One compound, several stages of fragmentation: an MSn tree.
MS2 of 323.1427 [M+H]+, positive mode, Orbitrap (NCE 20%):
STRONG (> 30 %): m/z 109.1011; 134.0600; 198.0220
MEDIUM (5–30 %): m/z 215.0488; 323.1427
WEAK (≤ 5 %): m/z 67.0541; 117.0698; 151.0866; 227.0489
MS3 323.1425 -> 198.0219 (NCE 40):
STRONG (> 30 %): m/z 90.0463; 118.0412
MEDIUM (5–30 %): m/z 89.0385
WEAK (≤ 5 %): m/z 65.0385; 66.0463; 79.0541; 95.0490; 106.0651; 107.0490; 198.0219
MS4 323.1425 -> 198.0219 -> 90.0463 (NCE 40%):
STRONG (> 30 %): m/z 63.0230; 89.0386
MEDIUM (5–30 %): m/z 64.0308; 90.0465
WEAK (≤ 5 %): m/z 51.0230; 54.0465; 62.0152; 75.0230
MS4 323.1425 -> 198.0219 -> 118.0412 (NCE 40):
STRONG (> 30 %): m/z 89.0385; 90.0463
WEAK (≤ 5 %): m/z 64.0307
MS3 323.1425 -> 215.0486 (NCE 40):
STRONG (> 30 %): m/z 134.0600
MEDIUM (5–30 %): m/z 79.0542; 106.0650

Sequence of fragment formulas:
C16H23N2O3S+ -(C8H15N)-> C8H8NO3S+ -(CH2NO3S)-> C7H6+
C16H23N2O3S+ -(C8H15N)-> C8H8NO3S+ -(H2NO2S)-> C8H6O+
C16H23N2O3S+ -(C8H12)-> C8H11N2O3S+
Provide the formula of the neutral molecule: C16H22N2O3S
Annotated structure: NS(=O)(=O)Cc1cccc(C(=O)NC2CC23CCCCC3)c1
